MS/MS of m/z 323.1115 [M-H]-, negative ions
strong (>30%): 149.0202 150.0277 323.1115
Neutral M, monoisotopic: 324.1198. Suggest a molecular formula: C15H15F3N4O. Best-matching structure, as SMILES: Nc1cn(Cc2ccc(C(=O)NC3CC3)cc2)nc1C(F)(F)F. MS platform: Orbitrap ID-X. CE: NCE 20%.
